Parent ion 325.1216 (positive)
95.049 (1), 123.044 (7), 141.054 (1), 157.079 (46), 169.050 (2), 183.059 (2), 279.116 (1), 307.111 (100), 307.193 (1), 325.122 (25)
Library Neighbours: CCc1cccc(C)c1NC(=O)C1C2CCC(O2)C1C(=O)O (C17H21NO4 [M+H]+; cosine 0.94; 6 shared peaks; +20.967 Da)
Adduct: [M+H]+
Candidate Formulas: C15H20N2O4S (-0.2 ppm), C9H19F3N2O7 (-0.3 ppm), C14H18FN4O2P (-2.5 ppm), C15H18ClFN4O (-3.1 ppm); 27 CHNOPSFCl formulas within 5 ppm
Formula: C15H20N2O4S
Precursor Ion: C15H21N2O4S+
Smiles: CC(C)(C)c1csc(NC(=O)C2C3CCC(O3)C2C(=O)O)n1
Instrument: Orbitrap ID-X
Collision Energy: NCE 30%
